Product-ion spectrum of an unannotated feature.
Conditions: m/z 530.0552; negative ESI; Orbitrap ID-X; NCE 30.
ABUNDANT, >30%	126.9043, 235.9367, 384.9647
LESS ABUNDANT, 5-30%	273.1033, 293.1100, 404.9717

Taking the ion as [M-H]-, the neutral mass is 530.0552 + 1.0073 = 531.0625 Da.
Allowing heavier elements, C21H21F3IN3O2 fits at -1.1 ppm (RDBE 11).
So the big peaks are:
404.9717 C14H9F3IN2O-, loss of C7H11NO
235.9367 C6H4FIN-, loss of C15H16F2N2O2
Fragments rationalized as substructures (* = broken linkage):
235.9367 *Nc1ccc(I)cc1F
Name: Cobimetinib; Formula: C21H21F3IN3O2; SMILES: O=C(c1ccc(F)c(F)c1Nc1ccc(I)cc1F)N1CC(O)(C2CCCCN2)C1
Can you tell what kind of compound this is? Benzene and substituted derivatives / Benzoic acids and derivatives
